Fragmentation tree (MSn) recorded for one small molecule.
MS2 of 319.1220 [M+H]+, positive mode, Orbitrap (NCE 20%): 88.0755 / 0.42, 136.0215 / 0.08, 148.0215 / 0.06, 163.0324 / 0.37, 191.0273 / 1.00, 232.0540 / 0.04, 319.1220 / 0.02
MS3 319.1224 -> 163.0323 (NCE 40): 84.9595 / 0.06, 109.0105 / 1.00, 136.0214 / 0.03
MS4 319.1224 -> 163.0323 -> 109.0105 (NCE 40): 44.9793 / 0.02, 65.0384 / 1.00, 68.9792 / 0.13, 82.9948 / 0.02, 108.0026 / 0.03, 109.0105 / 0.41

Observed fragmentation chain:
C15H19N4O2S+ -(C7H12N2O2)-> C8H7N2S+ -(C2H2N2)-> C6H5S+
Q: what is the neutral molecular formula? C15H18N4O2S
Structure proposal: Cc1nc(C#N)c(NCC(c2cccs2)N2CCOCC2)o1
